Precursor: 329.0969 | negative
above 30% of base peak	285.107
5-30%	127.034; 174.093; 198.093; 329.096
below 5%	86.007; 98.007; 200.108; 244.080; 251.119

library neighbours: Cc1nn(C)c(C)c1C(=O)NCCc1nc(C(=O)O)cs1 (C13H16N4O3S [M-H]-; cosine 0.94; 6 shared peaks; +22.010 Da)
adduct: [M-H]-
formula: C17H18N2O3S
precursor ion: C17H17N2O3S-
fragments: 285.107 C16H17N2OS-; 174.093 C11H12NO-; 127.034 C5H7N2S-
neutral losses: CO2 (carbon dioxide) to 285.107
rdbe: 10
groups: carboxylic acid, amide, benzene ring, thiazole
smiles: O=C(O)c1csc(CCNC(=O)C2CCc3ccccc3C2)n1
instrument: Bruker timsTOF Pro 2
collision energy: stepped 20/40/60 eV
ccs: 180.7
